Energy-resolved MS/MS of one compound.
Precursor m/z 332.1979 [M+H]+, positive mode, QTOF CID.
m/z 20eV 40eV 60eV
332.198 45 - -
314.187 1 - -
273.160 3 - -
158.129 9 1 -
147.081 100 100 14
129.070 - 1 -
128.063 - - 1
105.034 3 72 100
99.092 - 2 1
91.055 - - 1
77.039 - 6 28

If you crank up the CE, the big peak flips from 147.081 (C10H11O+) to 105.034 (C7H5O+).
Formula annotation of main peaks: 147.081 C10H11O+, 105.034 C7H5O+, 77.039 C6H5+. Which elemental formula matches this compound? C18H25N3O3. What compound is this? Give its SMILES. CNC(=O)CN1CCN(C(=O)C2(c3ccccc3)CCCO2)CC1.
